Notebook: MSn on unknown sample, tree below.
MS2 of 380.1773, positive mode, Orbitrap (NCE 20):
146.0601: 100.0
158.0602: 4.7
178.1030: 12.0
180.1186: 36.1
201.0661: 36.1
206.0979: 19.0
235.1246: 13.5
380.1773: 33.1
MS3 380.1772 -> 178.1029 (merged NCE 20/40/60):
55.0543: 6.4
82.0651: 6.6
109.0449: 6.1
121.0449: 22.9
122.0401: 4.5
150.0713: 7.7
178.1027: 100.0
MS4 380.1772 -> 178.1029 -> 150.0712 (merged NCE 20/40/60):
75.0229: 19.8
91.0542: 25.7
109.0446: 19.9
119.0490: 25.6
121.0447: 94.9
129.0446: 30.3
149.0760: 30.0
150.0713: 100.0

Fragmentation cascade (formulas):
C22H23FN3O2+ -(C11H10N2O2)-> C11H13FN+ -(C2H4)-> C9H9FN+
Question: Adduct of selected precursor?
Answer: [M+H]+
Question: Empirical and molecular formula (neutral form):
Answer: C22H22FN3O2
Question: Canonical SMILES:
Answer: O=C(NCc1c[nH]c(=O)c2ccccc12)N1CCCCC1c1ccc(F)cc1
